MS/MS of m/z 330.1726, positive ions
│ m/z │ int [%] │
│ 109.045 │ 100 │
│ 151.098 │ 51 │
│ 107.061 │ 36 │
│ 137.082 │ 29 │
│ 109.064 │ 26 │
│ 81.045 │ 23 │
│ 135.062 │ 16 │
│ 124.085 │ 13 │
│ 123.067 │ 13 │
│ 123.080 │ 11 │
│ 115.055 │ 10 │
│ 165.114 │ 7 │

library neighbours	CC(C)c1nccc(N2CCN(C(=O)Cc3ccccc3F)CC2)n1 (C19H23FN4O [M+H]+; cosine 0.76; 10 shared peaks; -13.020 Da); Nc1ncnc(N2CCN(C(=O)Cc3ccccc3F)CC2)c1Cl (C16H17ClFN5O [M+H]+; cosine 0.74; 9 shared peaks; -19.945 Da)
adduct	[M+H]+
formula	C17H20FN5O
fragments	151.098 C7H11N4+; 137.082 C6H9N4+; 123.067 C5H7N4+; 109.045 C7H6F+; 107.061 C6H7N2+
smiles	CNc1cc(N2CCN(C(=O)Cc3ccccc3F)CC2)ncn1
instrument	Bruker timsTOF Pro 2
collision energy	60 eV
ccs	179.4
